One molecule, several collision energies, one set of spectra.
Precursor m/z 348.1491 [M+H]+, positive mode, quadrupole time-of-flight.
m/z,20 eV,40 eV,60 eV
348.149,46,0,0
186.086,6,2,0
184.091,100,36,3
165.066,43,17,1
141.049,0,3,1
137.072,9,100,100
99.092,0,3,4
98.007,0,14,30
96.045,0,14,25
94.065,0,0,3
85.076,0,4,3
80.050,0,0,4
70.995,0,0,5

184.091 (C8H14N3S+) is most intense at low collision energy but is overtaken by 137.072 (C7H9N2O+) at high collision energy.
Question: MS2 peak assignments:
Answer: 184.091 C8H14N3S+; 165.066 C8H9N2O2+; 137.072 C7H9N2O+; 98.007 C4H4NS+; 96.045 C5H6NO+
Question: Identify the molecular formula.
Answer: C16H21N5O2S
Question: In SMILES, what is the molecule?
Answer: Cc1nc(C)c(CC(=O)N2CCN(Cc3cscn3)CC2)c(=O)[nH]1
